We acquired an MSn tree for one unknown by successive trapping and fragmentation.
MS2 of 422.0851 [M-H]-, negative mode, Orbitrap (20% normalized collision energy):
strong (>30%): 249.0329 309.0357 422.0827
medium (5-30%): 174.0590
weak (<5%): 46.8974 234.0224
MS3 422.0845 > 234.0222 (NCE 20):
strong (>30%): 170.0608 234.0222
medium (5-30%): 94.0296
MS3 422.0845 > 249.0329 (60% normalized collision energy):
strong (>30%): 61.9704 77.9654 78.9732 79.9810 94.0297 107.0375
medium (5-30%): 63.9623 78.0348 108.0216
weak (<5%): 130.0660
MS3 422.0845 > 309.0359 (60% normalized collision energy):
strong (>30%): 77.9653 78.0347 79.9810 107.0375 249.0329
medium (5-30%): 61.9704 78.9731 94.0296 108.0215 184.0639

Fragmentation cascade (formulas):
C18H20N3O5S2- -(C7H11NO2S)-> C11H9N2O3S-
C18H20N3O5S2- -(C5H7NO2)-> C13H13N2O3S2-
formula	C18H21N3O5S2
class	Organooxygen compounds / Ethers
smiles	CC1(C)SCCN(S(=O)(=O)c2ccc(Oc3ccncc3)cc2)C1C(=O)NO
name	Prinomastat
